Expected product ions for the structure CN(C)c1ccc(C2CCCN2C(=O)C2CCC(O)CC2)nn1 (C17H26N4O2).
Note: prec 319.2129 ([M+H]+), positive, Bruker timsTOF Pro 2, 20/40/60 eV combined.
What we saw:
strong (>30%): 176.119 319.214
medium (5-30%): 131.061 132.068 133.076 161.095 164.119 193.146
Ion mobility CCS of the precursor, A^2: 181.6
